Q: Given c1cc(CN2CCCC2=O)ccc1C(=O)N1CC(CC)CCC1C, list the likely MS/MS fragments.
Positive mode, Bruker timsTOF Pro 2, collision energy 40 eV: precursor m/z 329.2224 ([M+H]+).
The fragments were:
-----
peak(89.040, 2) C7H5+
peak(91.055, 66) C7H7+
peak(98.061, 6) C5H8NO+
peak(118.043, 2) C8H6O+
peak(119.050, 2) C8H7O+
peak(126.129, 28) C8H16N+
peak(134.061, 2) C8H8NO+
peak(174.092, 13) C11H12NO+
peak(202.087, 100) C12H12NO2+
peak(216.175, 24) C15H22N+
peak(229.147, 2) C15H19NO+
peak(244.170, 20) C16H22NO+
peak(329.224, 8) C20H29N2O2+
-----
